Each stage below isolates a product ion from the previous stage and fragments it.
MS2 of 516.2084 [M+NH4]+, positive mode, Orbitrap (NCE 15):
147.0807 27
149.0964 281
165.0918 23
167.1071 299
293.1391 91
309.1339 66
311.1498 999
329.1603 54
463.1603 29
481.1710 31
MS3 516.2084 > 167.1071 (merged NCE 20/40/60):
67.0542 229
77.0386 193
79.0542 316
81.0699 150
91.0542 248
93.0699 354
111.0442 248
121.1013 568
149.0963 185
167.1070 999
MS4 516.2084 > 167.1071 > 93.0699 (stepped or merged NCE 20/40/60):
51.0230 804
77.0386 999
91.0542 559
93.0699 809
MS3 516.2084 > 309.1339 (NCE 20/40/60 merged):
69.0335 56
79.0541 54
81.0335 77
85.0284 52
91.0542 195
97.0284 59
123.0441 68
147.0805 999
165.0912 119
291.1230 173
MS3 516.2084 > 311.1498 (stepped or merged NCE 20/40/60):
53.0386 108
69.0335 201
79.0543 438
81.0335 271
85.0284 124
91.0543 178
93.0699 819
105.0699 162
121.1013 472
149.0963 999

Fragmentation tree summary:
C23H34NO12+ -(C13H19NO10)-> C10H15O2+ -(C3H6O2)-> C7H9+
C23H34NO12+ -(C7H13NO6)-> C16H21O6+
C23H34NO12+ -(C7H11NO6)-> C16H23O6+
1. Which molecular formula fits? C23H30O12
2. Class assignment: Hydrolyzable tannins
3. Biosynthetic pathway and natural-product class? Shikimates and Phenylpropanoids > Phenolic acids (C6-C1)
4. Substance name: cypellocarpin A
5. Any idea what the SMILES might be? CC(C)(O)C1CC=C(C(=O)OCC2OC(Oc3cc(C(=O)O)cc(O)c3O)C(O)C(O)C2O)CC1
6. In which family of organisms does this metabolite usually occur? Myrtaceae
